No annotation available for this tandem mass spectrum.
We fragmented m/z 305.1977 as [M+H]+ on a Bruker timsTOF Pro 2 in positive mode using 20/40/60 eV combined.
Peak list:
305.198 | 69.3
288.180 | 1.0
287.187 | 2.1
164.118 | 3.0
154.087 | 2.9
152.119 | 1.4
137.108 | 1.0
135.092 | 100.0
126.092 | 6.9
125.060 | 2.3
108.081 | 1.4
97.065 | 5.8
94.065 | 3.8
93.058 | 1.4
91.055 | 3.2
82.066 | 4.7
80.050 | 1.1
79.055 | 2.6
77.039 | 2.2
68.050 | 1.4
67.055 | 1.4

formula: C16H24N4O2
rdbe: 7
groups: amide, secondary amine, pyrrolidine, pyrazole
smiles: N1CC2CCOCC2(C(=O)NCc2cc(C3CC3)n(C)n2)C1
